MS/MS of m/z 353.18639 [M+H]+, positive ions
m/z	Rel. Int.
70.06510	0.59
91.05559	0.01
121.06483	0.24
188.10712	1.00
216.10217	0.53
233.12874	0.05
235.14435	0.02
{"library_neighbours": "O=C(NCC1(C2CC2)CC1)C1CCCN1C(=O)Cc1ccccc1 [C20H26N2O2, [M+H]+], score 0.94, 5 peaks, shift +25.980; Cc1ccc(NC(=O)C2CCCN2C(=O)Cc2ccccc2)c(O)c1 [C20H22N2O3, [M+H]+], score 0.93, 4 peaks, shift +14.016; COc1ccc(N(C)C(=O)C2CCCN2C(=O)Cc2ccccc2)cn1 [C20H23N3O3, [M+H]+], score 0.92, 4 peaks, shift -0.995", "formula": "C21H24N2O3", "precursor_ion": "C21H25N2O3+", "fragments": "216.10217 C13H14NO2+, 188.10712 C12H14NO+, 70.06510 C4H8N+", "diagnostic_ions": "70.06510 = pyrrolinium (proline/pyrrolidine immonium)", "rdbe": "11", "groups": "amide, phenol, benzene ring, pyrrolidine", "smiles": "CC(NC(=O)C1CCCN1C(=O)Cc1ccccc1)c1cccc(O)c1", "instrument": "Orbitrap ID-X", "collision_energy": "20% (normalized)"}
